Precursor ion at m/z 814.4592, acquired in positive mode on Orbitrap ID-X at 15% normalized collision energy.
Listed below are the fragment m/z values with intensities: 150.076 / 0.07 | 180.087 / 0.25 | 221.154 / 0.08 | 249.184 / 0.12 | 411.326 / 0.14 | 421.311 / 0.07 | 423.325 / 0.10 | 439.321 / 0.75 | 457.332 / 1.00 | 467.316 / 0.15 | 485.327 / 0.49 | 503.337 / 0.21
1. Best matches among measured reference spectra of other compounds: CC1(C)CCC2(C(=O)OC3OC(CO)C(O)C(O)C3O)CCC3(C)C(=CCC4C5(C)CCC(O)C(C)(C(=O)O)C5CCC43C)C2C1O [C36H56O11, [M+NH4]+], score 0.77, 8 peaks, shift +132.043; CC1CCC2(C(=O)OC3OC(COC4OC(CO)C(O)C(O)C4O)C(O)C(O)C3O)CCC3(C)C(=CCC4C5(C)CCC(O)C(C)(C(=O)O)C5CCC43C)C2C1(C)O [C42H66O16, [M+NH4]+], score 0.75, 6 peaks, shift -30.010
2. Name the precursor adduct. [M+NH4]+
3. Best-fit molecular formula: C41H64O15
4. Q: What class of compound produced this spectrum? Prenol lipids / Terpene glycosides
5. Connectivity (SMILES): CC1(C)CCC2(C(=O)OC3OC(CO)C(O)C(O)C3O)C(O)CC3(C)C(=CCC4C5(C)CCC(OC6OCC(O)C(O)C6O)C(C)(C(=O)O)C5CCC43C)C2C1
6. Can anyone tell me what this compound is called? Dianchinenoside B
7. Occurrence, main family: Caryophyllaceae
